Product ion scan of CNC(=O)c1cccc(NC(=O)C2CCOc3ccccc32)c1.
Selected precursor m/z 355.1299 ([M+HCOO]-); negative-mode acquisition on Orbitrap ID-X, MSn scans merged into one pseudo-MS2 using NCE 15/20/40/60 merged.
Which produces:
- (309.1247 100%)
- (149.0719 94%)
- (92.0505 37%)
- (133.0658 25%)
- (175.0513 14%)
- (159.0451 12%)
- (41.9984 10%)
- (118.0298 6%)
- (44.9978 6%)
- (131.0502 4%)
